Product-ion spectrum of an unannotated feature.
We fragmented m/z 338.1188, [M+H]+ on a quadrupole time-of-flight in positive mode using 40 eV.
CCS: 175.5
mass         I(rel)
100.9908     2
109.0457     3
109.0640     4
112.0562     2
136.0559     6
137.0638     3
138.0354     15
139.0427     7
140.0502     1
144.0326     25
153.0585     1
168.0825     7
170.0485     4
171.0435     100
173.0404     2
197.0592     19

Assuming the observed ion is [M+H]+, M is 338.1188 - 1.0073 = 337.1115 Da.
For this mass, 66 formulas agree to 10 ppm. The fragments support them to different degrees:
C11H18F2N5O3P 0.0 ppm, 100%
C13H16FN7OS -1.7 ppm, 100%
C15H17ClFN5O +2.8 ppm, 100%
C14H17FN5O2P +3.4 ppm, 100%
C13H13F2N7O2 +4.9 ppm, 100%
C15H17ClFN5O and C13H13F2N7O2 tie on the fragments. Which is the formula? C15H17ClFN5O (+2.8 ppm, RDBE 9).
Major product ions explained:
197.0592 C8H10ClN4+, loss of C7H8FNO
171.0435 C6H8ClN4+, loss of C9H10FNO
170.0485 C7H9ClN3+, loss of C8H9FN2O
168.0825 C9H11FNO+, loss of C6H7ClN4
138.0354 C7H5FNO+, loss of C8H13ClN4
136.0559 C8H7FN+, loss of C7H11ClN4O
109.0640 C7H9O+, loss of C8H9ClFN5
Cleaved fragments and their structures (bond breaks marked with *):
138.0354 *N(*)c1ccc(F)cc1OC
109.0640 *c1ccc(*)c(OC)c1
We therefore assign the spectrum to COc1cc(F)ccc1N1CCN(c2ncnc(N)c2Cl)CC1, a compound of formula C15H17ClFN5O.
